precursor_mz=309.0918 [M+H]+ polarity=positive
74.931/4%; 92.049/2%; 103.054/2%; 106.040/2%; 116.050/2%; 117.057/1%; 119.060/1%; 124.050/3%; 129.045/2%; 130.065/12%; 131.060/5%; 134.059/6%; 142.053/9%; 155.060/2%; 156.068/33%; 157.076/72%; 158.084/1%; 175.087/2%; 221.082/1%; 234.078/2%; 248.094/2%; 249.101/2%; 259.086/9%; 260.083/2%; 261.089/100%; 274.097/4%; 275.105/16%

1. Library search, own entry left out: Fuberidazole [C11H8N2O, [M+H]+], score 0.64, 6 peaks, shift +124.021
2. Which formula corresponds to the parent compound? C15H12N6S
3. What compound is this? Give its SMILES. Cc1nc2ccccc2nc1CSc1ncnc2nc[nH]c12
4. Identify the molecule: 2-methyl-3-[(9H-purin-6-ylsulfanyl)methyl]quinoxaline
5. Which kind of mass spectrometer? Orbitrap ID-X
6. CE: NCE 60
